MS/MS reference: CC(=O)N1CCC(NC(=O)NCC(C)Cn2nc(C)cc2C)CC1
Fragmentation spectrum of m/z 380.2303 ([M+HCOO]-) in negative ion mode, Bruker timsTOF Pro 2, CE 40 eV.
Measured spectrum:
# >30%
95.062 [C5H7N2-]
# 5-30%
96.069 [C5H8N2-]; 125.071 [C6H9N2O-]; 141.102 [C7H13N2O-]; 238.152; 334.219
# <5%
192.111; 192.115 [C10H14N3O-]; 335.228
